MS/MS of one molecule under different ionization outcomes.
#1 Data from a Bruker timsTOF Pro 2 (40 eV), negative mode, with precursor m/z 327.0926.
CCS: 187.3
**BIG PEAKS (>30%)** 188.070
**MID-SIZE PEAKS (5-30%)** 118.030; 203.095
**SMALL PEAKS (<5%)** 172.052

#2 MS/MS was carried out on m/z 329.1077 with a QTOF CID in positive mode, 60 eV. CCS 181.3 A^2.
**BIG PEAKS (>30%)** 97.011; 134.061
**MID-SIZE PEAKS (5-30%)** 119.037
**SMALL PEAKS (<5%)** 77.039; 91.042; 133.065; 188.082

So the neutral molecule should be 328.0999 from 327.0926 as [M-H]-; 328.1004 from 329.1077 as [M+H]+.
formula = C16H16N4O2S
fragments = from the [M+H]+ precursor, 188.082 C10H10N3O+; 97.011 C5H5S+
smiles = COc1ccc(-c2nc(CNC(=O)Cc3cccs3)n[nH]2)cc1
